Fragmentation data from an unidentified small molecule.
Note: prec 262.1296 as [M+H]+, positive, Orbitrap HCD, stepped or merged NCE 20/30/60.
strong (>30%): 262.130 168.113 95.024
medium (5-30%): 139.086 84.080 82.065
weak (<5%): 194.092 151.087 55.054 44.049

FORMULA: C12H15N5O2
SMILES: Cc1noc(C2CCCN(C(=O)c3cn[nH]c3)C2)n1
